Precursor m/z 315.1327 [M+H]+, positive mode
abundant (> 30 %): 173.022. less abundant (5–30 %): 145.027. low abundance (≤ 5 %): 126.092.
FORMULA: C15H17F3N2O2
PRECURSOR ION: C15H18F3N2O2+
FRAGMENTS: 173.022 C8H4F3O+, 145.027 C7H4F3+
SMILES: NC(=O)CC1CCN(C(=O)c2ccccc2C(F)(F)F)CC1
INSTRUMENT: Bruker timsTOF Pro 2
COLLISION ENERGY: 40 eV
